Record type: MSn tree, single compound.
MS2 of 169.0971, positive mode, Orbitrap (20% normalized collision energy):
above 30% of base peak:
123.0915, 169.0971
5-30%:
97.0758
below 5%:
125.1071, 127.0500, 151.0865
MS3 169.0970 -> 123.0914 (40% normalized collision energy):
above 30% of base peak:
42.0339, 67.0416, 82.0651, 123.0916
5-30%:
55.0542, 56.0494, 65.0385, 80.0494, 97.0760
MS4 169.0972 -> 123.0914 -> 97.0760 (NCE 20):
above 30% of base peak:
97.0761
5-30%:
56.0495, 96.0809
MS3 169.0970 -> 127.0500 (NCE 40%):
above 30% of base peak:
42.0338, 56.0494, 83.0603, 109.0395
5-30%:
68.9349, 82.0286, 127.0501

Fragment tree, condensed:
C8H13N2O2+ -(CH2O2)-> C7H11N2+ -(C2H2)-> C5H9N2+
C8H13N2O2+ -(C3H6)-> C5H7N2O2+
Identify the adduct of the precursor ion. [M+H]+. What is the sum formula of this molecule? C8H12N2O2. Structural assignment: n1[nH]c(C)c(C(C)C(=O)O)c1C.
